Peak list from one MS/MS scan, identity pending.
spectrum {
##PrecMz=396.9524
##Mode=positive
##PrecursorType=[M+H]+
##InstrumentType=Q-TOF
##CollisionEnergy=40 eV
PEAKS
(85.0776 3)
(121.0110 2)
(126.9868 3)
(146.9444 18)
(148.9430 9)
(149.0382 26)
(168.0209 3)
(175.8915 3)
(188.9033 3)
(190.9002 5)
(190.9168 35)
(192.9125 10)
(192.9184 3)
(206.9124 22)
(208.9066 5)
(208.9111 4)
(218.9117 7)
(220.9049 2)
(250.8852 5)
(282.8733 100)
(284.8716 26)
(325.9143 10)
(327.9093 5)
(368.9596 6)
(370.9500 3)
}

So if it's [M+H]+, the molecule itself is 396.9524 - 1.0073 = 395.9451 Da.
Elemental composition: C11H13BrN2O5S2, +0.5 ppm, RDBE 6.
Formulas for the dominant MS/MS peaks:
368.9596 C10H14BrN2O4S2+, loss of carbon monoxide (CO)
325.9143 C8H9BrNO4S2+, loss of C3H5NO
282.8733 C6H4BrO4S2+, loss of C5H10N2O
250.8852 C6H4BrO2S2+, loss of C5H10N2O3
218.9117 C6H4BrO2S+, loss of C5H10N2O3S
206.9124 C5H4BrO2S+, loss of C6H10N2O3S
190.9168 C5H4BrOS+, loss of C6H10N2O4S
149.0382 C4H9N2O2S+, loss of C7H5BrO3S
Possible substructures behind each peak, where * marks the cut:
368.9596 *NCCN(C(*)C)S(=O)(=O)c1sc(C(=O)OC)cc1Br
282.8733 *S(=O)(=O)c1sc(C(=O)OC)cc1Br
218.9117 *c1sc(C(=O)OC)cc1Br
206.9124 *OC(=O)c1cc(Br)c(*)s1
Formula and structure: C11H13BrN2O5S2; COC(=O)c1cc(Br)c(S(=O)(=O)N2CCNC(=O)C2C)s1
